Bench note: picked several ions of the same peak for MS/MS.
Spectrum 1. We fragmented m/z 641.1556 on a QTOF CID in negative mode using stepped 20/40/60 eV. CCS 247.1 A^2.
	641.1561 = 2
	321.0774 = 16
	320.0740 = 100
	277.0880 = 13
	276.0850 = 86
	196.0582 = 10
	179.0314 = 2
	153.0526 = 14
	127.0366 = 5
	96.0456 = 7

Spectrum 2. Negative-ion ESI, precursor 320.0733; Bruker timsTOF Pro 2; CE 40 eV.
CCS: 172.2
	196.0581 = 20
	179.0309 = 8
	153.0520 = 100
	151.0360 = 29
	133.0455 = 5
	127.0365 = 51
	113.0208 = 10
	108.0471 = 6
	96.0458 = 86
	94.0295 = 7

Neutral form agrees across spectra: 321.0814 from 641.1556 as [2M-H]-; 321.0806 from 320.0733 as [M-H]-.
- Molecular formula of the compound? C16H13F2NO4
- Annotate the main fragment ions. from the [2M-H]- precursor, 320.0740 C16H12F2NO4-, 196.0582 C10H8F2NO-, 153.0526 C9H7F2-, 127.0366 C7H5F2-, 96.0456 C5H6NO-
- Common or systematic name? 5-({[2-(3,4-difluorophenyl)cyclopropyl]formamido}methyl)furan-2-carboxylic acid
- Write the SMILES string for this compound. O=C(O)c1ccc(CNC(=O)C2CC2c2ccc(F)c(F)c2)o1
